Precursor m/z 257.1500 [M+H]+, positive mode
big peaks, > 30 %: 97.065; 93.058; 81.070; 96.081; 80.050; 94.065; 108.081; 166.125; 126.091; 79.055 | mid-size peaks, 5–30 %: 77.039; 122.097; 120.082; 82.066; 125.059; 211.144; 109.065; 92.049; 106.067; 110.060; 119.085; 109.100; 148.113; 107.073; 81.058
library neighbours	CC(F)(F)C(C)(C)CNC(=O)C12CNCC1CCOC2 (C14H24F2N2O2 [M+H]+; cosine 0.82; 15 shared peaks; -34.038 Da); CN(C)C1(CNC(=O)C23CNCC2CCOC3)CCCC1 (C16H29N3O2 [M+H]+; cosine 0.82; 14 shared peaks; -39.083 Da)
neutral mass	256.1423
candidate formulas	C12H20N2O4 (+1.6 ppm), C9H21FN2O5 (-2.8 ppm), C7H21ClN6O2 (+5.0 ppm), C12H23ClF2O (+8.5 ppm), C12H20F4O (-9.0 ppm); 11 CHNOPSFCl formulas within 10 ppm
formula	C12H20N2O4
smiles	CC(C)(O)C(=O)N1CC2COCCC2(C(N)=O)C1
name	(3aR,7aR)-2-(2-hydroxy-2-methylpropanoyl)-octahydropyrano[3,4-c]pyrrole-7a-carboxamide
instrument	Bruker timsTOF Pro 2
collision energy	60 eV
ccs	154.1
